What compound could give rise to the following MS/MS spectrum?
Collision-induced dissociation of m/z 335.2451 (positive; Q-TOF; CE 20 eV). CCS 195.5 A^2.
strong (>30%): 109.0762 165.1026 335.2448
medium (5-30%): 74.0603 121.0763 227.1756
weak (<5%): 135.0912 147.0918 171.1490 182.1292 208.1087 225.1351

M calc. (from [M+H]+): 335.2451 - 1.0073 = 334.2378 Da
Even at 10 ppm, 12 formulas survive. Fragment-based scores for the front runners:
C18H30N4O2 +2.8 ppm, 98%
C13H31ClN8 +5.4 ppm, 42%
C23H30N2 -9.2 ppm, 33%
Only C18H30N4O2 explains m/z 227.1756, assigning it to C12H23N2O2+; C13H31ClN8 does not.
Going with C18H30N4O2 here - most fragments fit it, +2.8 ppm off, RDBE 6.
My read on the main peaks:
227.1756 C12H23N2O2+, loss of C6H8N2
171.1490 C9H19N2O+, loss of C9H12N2O
165.1026 C9H13N2O+, loss of C9H18N2O
147.0918 C9H11N2+, loss of C9H20N2O2
121.0763 C7H9N2+, loss of C11H22N2O2
109.0762 C6H9N2+, loss of C12H22N2O2
74.0603 C3H8NO+, loss of C15H23N3O
Cleavage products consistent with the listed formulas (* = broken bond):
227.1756 *OCCC(*)NC(=O)NC1CC(C(C)(C)C)C1
171.1490 *NC(=O)NC1CC(C(C)(C)C)C1
165.1026 *C1CCOC(c2ccnn2C)C1
109.0762 *CC(*)c1ccnn1C
It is 3-(3-tert-butylcyclobutyl)-1-[2-(1-methyl-1H-pyrazol-5-yl)oxan-4-yl]urea, C18H30N4O2; SMILES string Cn1nccc1C1CC(NC(=O)NC2CC(C(C)(C)C)C2)CCO1.
